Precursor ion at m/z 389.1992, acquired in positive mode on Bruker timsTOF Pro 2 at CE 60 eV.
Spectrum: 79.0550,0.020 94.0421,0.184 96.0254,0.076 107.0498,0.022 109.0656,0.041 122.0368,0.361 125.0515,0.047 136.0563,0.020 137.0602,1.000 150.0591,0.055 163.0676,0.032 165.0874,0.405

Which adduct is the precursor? [M+H]+. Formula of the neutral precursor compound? C20H25FN4O3. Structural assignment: CCOc1cc(CNC(=O)NC2CCN(c3ncccc3F)C2)ccc1OC.
